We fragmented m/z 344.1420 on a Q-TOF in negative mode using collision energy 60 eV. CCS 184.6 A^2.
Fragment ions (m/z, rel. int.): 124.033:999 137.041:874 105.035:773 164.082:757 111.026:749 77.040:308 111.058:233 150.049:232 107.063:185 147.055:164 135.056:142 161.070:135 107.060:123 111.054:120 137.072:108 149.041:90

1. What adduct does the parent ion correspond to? [M-H]-
2. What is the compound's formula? C18H20FN3O3
3. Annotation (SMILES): Cn1nc2c(cc1=O)CN(C(=O)CCCc1ccc(O)c(F)c1)CC2
